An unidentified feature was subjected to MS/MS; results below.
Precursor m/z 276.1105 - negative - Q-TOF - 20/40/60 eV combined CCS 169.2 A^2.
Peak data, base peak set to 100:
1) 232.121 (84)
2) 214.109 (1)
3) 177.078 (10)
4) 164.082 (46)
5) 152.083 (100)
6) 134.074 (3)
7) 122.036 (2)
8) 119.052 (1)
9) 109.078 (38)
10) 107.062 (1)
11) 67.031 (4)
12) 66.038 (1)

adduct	[M-H]-
neutral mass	277.1175
precursor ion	C12H14N5O3-
neutral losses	CO2 (carbon dioxide) to 232.121
formula	C12H15N5O3
rdbe	8
smiles	CC(C)c1cc(C(=O)Nc2ccn(CC(=O)O)n2)n[nH]1
name	2-{3-[5-(propan-2-yl)-1H-pyrazole-3-amido]-1H-pyrazol-1-yl}acetic acid
